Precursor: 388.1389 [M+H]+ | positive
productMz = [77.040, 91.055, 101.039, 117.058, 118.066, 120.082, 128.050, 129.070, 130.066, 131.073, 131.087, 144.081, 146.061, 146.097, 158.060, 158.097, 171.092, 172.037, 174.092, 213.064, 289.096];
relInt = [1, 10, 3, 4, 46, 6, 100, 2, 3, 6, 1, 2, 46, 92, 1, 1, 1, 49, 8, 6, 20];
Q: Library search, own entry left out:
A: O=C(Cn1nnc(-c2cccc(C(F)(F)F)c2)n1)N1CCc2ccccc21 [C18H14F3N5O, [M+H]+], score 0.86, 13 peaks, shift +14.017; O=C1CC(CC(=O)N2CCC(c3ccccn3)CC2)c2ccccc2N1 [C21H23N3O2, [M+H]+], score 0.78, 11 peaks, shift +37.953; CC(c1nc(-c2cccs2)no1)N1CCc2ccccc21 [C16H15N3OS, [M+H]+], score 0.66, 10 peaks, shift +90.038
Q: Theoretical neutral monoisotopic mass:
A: 387.1307
Q: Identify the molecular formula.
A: C19H16F3N5O
Q: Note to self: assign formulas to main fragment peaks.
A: 146.097 C10H12N+, 146.061 C9H8NO+, 118.066 C8H8N+
Q: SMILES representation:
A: CC(C(=O)N1CCc2ccccc21)n1nnc(-c2cccc(C(F)(F)F)c2)n1
Q: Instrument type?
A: Bruker timsTOF Pro 2
Q: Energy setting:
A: 40 eV
Q: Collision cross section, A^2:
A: 194.5
